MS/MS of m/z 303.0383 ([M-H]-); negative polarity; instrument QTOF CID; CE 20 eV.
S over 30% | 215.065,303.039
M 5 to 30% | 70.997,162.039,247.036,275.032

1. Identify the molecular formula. C13H12N4OS2
2. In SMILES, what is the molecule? Cc1cc(C)c2nc(NC(=O)c3snnc3C)sc2c1
3. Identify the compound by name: N-(4,6-dimethyl-1,3-benzothiazol-2-yl)-4-methyl-1,2,3-thiadiazole-5-carboxamide
